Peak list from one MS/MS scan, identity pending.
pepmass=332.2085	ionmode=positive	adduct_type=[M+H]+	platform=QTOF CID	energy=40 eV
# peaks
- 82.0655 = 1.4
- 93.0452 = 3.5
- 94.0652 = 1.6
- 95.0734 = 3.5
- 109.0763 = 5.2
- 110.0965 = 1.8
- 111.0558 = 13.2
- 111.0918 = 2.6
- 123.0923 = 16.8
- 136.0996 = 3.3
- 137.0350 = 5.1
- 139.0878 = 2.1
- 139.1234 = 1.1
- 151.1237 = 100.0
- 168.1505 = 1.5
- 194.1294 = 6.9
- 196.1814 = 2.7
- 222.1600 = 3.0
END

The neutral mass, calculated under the [M+H]+ assumption, is 332.2085 - 1.0073 = 331.2012 Da.
Mass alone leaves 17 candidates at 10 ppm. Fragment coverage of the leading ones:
C17H25N5O2 +1.2 ppm, 99%
C14H26FN5O3 -2.2 ppm, 97%
C15H30N3O3P -3.8 ppm, 97%
Scoring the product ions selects C17H25N5O2 (mass error +1.2 ppm, RDBE 8).
Identify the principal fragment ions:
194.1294 C10H16N3O+, loss of C7H10N2O
151.1237 C9H15N2+, loss of C8H11N3O2
137.0350 C6H5N2O2+, loss of C11H21N3
136.0996 C8H12N2+, loss of C9H14N3O2
123.0923 C7H11N2+, loss of C10H15N3O2
111.0558 C5H7N2O+, loss of C12H19N3O
109.0763 C6H9N2+, loss of C11H17N3O2
95.0734 C6H9N+, loss of C11H17N4O2
93.0452 C5H5N2+, loss of C12H21N3O2
Record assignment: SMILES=CCOc1ncccc1NC(=O)NC(C)Cc1c(C)nn(C)c1C; formula=C17H25N5O2
